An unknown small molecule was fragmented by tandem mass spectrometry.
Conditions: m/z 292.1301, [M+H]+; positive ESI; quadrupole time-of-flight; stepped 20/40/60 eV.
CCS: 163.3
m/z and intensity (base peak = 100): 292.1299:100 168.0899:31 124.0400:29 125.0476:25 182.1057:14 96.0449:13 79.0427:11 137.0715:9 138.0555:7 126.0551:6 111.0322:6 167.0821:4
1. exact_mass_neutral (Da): 291.1219
2. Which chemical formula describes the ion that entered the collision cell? C14H18N3O4+
3. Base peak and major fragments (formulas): 168.0899 C8H12N2O2+, 138.0555 C7H8NO2+, 137.0715 C7H9N2O+, 126.0551 C6H8NO2+, 125.0476 C6H7NO2+, 124.0400 C6H6NO2+, 96.0449 C5H6NO+, 79.0427 C5H5N+
4. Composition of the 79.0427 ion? C5H5N+
5. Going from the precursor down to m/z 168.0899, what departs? C6H6NO2
6. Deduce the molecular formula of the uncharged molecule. C14H17N3O4
7. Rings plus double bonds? 8
8. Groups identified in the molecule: methoxy; pyridine
9. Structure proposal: c1(OC)ncccc1OCc1nnc(C2CCCOC2)o1
10. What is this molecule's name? 2-methoxy-3-{[5-(oxan-3-yl)-1,3,4-oxadiazol-2-yl]methoxy}pyridine
